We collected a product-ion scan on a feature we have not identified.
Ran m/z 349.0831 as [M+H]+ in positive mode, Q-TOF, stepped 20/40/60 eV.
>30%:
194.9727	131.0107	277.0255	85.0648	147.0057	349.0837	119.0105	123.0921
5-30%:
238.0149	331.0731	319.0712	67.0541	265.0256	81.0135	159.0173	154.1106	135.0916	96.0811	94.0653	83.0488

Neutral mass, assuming [M+H]+: 349.0831 - 1.0073 = 348.0758 Da.
Elemental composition C14H15F3N2O3S (+0.8 ppm, RDBE 7), picked from 115 formulas within 10 ppm.
Given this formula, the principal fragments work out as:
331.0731 C14H14F3N2O2S+, loss of water (H2O)
277.0255 C10H8F3N2O2S+, loss of C4H8O
238.0149 C8H7F3NO2S+, loss of C6H9NO
194.9727 C6H2F3O2S+, loss of C8H14N2O
131.0107 C6H2F3+, loss of C8H14N2O3S
123.0921 C7H11N2+, loss of C7H5F3O3S
85.0648 C5H9O+, loss of C9H7F3N2O2S
Each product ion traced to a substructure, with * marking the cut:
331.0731 *CCC(C*)CN(CCC#N)S(=O)(=O)c1cc(F)c(F)cc1F
277.0255 *CN(CCC#N)S(=O)(=O)c1cc(F)c(F)cc1F
194.9727 *S(=O)(=O)c1cc(F)c(F)cc1F
131.0107 *c1cc(F)c(F)cc1F
Output: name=N-(2-cyanoethyl)-2,4,5-trifluoro-N-[(oxolan-3-yl)methyl]benzene-1-sulfonamide; formula=C14H15F3N2O3S; smiles=Fc1cc(F)c(S(=O)(=O)N(CCC#N)CC2CCOC2)cc1F
